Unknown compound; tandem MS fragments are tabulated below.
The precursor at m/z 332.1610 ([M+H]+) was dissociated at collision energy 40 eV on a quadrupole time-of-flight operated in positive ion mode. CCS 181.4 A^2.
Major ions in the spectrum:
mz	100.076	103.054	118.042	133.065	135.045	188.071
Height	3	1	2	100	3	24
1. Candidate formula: C17H21N3O4
2. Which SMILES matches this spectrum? COc1ccc(-c2cnc(CN3CC(OC)CC3C(N)=O)o2)cc1
